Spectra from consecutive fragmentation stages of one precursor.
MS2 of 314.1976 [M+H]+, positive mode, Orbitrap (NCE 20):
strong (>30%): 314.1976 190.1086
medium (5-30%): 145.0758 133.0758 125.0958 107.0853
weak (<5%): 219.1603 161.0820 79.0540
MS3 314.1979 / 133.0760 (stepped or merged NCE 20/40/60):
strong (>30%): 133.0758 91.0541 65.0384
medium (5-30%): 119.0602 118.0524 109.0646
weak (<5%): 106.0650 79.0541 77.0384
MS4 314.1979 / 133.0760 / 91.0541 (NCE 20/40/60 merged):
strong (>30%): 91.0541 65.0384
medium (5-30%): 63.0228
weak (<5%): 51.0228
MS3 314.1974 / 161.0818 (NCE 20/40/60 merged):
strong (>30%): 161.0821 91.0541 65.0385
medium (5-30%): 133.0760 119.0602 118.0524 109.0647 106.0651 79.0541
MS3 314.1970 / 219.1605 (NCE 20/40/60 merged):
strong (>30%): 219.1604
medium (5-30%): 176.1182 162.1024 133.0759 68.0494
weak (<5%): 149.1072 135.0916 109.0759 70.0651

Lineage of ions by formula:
C17H24N5O+, minus C9H15NO gives C8H9N4+
formula	C17H23N5O
smiles	Cc1ccc(-n2nnnc2CNC(=O)CCC2CCCC2)cc1
